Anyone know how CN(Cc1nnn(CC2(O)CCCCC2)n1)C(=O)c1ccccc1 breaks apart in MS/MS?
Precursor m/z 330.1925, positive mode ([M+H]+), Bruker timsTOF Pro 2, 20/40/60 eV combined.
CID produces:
<ions>
<Peak mz="77.039" intensity="304" assignment="C6H5+"/>
<Peak mz="95.086" intensity="34" assignment="C7H11+"/>
<Peak mz="105.034" intensity="999" assignment="C7H5O+"/>
<Peak mz="208.156" intensity="22" assignment="C10H18N5+"/>
<Peak mz="218.104" intensity="449" assignment="C10H12N5O+"/>
<Peak mz="312.183" intensity="139" assignment="C17H22N5O+"/>
<Peak mz="330.194" intensity="156" assignment="C17H24N5O2+"/>
</ions>
CCS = 181.8
